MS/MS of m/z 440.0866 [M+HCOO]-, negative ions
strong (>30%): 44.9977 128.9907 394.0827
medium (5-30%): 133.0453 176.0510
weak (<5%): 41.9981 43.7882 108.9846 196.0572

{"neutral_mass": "395.0900", "formula": "C20H17ClF3NO2", "fragments": "394.0827 C20H16ClF3NO2-, 133.0453 C9H6F-, 128.9907 C6H3ClF-, 108.9846 C6H2Cl-, 41.9981 CNO-", "neutral_losses": "CH2O2 (formic acid from the adduct) to 394.0827", "diagnostic_ions": "41.9981 = cyanate", "smiles": "O=C(NC1CCOC1c1ccc(Cl)c(F)c1)C1CC1c1c(F)cccc1F", "instrument": "Orbitrap ID-X", "collision_energy": "stepped or merged NCE 15/20/60"}
